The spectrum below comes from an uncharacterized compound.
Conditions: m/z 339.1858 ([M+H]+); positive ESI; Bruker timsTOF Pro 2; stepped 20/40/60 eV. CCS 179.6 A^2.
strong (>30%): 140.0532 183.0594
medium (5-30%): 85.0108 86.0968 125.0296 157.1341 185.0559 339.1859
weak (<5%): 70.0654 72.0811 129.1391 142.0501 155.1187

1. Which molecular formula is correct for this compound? C16H26N4O2S
2. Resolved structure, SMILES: N1(CCC)CCCN(C(=O)NCCc2csc(CC)n2)CC1=O
